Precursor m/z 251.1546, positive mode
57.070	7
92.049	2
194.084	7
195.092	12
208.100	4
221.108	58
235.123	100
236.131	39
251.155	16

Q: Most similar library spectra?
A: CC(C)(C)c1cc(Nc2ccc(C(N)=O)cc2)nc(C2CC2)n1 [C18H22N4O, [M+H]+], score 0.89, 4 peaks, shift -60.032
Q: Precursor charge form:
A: [M+H]+
Q: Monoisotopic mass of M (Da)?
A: 250.1470
Q: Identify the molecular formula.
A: C17H18N2
Q: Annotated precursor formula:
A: C17H19N2+
Q: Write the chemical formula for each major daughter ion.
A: 236.131 C16H16N2+; 235.123 C16H15N2+; 221.108 C15H13N2+; 195.092 C13H11N2+; 194.084 C13H10N2+; 57.070 C4H9+
Q: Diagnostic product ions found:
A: 57.070 = butyl cation
Q: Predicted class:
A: Benzimidazoles / Phenylbenzimidazoles
Q: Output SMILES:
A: CC(C)(C)c1ccc(-c2nc3ccccc3[nH]2)cc1
Q: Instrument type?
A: Orbitrap ID-X
Q: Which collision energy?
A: NCE 60
